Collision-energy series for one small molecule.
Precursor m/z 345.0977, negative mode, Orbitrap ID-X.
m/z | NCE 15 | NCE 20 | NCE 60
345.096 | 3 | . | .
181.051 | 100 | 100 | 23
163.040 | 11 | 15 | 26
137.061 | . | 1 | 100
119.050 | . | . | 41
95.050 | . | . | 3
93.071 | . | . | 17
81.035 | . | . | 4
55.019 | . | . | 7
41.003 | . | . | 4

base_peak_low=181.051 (C9H9O4-); base_peak_high=137.061 (C8H9O2-)
{"adduct": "[M-H]-", "fragments": "181.051 C9H9O4-, 163.040 C9H7O3-, 137.061 C8H9O2-, 119.050 C8H7O-, 93.071 C7H9-", "formula": "C18H18O7", "smiles": "Cc1cc(C(=O)Oc2c(C)cc(C(=O)O)c(O)c2C)c(O)c(C)c1O"}
